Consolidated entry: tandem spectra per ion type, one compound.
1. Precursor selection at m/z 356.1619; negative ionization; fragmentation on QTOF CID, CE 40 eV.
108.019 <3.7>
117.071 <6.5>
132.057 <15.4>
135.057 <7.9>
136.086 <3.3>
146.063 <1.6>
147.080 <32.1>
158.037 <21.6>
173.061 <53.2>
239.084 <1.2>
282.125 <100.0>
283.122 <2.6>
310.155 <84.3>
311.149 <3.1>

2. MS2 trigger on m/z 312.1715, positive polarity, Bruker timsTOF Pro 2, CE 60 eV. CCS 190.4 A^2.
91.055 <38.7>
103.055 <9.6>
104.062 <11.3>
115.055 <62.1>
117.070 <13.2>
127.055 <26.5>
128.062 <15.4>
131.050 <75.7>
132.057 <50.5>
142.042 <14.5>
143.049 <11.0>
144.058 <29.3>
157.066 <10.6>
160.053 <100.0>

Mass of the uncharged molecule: 311.1637 from 356.1619 as [M+HCOO]-, 311.1642 from 312.1715 as [M+H]+.
formula	C18H21N3O2
fragments	from the [M+HCOO]- precursor, 310.155 C18H20N3O2-; 282.125 C16H16N3O2-; 173.061 C11H9O2-; 147.080 C10H11O-; 132.057 C7H6N3-
smiles	COc1cccc(C2CC2C(=O)Nc2cnn(C3CCC3)c2)c1
